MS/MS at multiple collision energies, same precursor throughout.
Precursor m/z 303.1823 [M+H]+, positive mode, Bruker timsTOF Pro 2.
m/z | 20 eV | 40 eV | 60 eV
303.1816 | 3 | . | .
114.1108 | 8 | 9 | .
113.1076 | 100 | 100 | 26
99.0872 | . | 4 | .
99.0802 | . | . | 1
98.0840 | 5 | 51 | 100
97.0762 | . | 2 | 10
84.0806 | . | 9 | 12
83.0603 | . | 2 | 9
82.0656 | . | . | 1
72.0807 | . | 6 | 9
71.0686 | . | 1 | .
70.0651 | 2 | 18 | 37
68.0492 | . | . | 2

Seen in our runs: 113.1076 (C6H13N2+) tops the low-energy scan, 98.0840 (C5H10N2+) tops the high-energy scan.
Which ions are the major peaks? 113.1076 C6H13N2+, 98.0840 C5H10N2+, 84.0806 C5H10N+, 70.0651 C4H8N+. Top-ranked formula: C16H22N4O2. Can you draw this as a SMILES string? COc1cc(-c2noc(CN3CCNC(C)C3)n2)ccc1C.
